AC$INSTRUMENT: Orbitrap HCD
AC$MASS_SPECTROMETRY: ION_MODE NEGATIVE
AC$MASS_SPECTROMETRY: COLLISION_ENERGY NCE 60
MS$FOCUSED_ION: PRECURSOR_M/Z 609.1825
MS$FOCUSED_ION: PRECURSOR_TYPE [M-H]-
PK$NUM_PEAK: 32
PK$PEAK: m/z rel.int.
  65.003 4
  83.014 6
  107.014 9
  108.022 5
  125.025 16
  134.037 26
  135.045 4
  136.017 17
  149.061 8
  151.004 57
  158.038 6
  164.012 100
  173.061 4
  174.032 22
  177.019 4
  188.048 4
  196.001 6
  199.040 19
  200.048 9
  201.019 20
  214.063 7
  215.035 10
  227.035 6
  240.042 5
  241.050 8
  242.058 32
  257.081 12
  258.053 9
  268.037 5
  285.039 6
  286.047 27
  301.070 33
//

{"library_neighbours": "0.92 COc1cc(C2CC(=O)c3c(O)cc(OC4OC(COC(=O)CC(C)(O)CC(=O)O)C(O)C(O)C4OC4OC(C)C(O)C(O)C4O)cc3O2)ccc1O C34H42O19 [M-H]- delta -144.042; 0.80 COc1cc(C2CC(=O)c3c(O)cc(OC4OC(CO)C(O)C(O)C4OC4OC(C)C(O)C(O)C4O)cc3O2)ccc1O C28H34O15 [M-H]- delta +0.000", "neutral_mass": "610.1898", "candidate_formulas": "C28H34O15 (0.0 ppm), C18H31F5N10O4S2 (+1.1 ppm), C28H37Cl2F4N2O2P (-1.3 ppm), C25H35Cl2F3N6O2S (+4.3 ppm), C30H36F2O7S2 (+4.5 ppm); 443 CHNOPSFCl formulas within 5 ppm", "formula": "C28H34O15", "precursor_ion": "C28H33O15-", "rdbe": "12", "groups": "ketone; phenol; alcohol; methoxy; glycoside; benzene ring", "smiles": "COc1ccc(C2CC(=O)c3c(O)cc(OC4OC(COC5OC(C)C(O)C(O)C5O)C(O)C(O)C4O)cc3O2)cc1O", "name": "hesperidin"}
